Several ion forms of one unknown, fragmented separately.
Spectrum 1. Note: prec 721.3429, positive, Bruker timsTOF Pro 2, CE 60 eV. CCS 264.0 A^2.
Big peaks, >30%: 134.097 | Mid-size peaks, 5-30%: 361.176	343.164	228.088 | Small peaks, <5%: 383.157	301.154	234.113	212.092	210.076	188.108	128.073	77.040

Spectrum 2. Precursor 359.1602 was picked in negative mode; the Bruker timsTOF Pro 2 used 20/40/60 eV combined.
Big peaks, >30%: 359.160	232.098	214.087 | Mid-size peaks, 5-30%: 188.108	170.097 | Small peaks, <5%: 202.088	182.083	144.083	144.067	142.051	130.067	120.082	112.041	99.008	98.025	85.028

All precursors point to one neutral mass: 360.1678 from 721.3429 as [2M+H]+; 360.1675 from 359.1602 as [M-H]-.
formula: C19H24N2O5
fragments: from the [M-H]- precursor, 214.087 C13H12NO2-; 188.108 C12H14NO-; 170.097 C12H12N-; 120.082 C8H10N-; 99.008 C4H3O3-
smiles: O=C(C1CC(=O)N(c2cccc(C)c2C)C1)N1CCOC(CC(=O)O)C1
